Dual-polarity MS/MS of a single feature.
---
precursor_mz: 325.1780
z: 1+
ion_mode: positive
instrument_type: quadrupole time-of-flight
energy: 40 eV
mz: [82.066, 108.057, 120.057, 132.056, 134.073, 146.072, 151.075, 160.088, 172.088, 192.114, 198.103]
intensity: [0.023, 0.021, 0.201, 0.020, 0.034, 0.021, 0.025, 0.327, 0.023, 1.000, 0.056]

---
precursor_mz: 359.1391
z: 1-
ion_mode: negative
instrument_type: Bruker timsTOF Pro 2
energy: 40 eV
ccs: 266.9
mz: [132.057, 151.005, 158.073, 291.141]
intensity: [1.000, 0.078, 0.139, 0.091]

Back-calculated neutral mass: 324.1707 from 325.1780 as [M+H]+, 324.1697 from 359.1391 as [M+Cl]-.
FORMULA: C17H20N6O
FRAGMENTS: from the [M+H]+ precursor, 198.103 C12H12N3+; 192.114 C10H14N3O+; 160.088 C9H10N3+; 134.073 C7H8N3+; 120.057 C6H6N3+
NAME: 4-({[(2R,4R)-4-methoxy-1-(pyrimidin-4-yl)pyrrolidin-2-yl]methyl}amino)-6-methylpyridine-2-carbonitrile
SMILES: C(Nc1cc(C)nc(C#N)c1)C1CC(OC)CN1c1ccncn1
